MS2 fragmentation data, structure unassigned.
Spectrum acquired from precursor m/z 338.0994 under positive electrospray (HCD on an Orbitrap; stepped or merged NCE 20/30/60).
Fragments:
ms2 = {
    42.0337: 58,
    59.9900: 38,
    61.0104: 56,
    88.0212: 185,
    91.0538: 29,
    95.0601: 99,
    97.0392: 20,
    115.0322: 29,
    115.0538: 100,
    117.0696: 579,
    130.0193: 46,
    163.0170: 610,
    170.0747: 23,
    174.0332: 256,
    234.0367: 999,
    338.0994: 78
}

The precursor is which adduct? [M+H]+. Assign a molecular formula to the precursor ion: C15H20N3O2S2+. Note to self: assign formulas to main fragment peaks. 234.0367 C7H12N3O2S2+; 174.0332 C5H8N3O2S+; 117.0696 C9H9+. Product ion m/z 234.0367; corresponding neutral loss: C8H8. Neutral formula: C15H19N3O2S2. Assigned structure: c1(C2CCN(S(=O)(=O)c3cn(C)cn3)CCS2)ccccc1.
